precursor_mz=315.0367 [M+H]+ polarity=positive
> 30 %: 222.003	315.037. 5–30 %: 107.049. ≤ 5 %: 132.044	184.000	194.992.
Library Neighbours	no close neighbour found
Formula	C14H10N4OS2
Fragments	222.003 C8H6N4S2+, 107.049 C7H7O+
Smiles	c1ccc(OCc2nn3c(-c4cccs4)nnc3s2)cc1
Instrument	Orbitrap ID-X
Collision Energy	NCE 20%
